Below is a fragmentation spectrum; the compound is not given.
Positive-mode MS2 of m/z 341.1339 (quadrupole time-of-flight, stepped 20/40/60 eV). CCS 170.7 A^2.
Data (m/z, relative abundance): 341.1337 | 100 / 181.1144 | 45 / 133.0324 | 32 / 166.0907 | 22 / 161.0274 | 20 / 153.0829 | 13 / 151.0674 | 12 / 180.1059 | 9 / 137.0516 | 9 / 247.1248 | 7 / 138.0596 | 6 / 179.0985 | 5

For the [M+H]+ case the neutral comes to 341.1339 - 1.0073 = 340.1266 Da.
formula_candidates=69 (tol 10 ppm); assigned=C16H21FN2O3S; error=+2.7 ppm; rdbe=7
Explained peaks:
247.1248 C14H16FN2O+, loss of C2H6O2S
181.1144 C10H14FN2+, loss of C6H8O3S
161.0274 C6H9O3S+, loss of C10H13FN2
153.0829 C8H10FN2+, loss of C8H12O3S
151.0674 C8H8FN2+, loss of C8H14O3S
137.0516 C7H6FN2+, loss of C9H16O3S
133.0324 C5H9O2S+, loss of C11H13FN2O
Observed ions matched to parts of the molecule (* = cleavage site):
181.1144 *N1CCCN(C)c2ccc(F)cc21
161.0274 *C(=O)CC1CCS(=O)(=O)C1
133.0324 *CC1CCS(=O)(=O)C1
Output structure CN1CCCN(C(=O)CC2CCS(=O)(=O)C2)c2cc(F)ccc21, formula C16H21FN2O3S.
Positional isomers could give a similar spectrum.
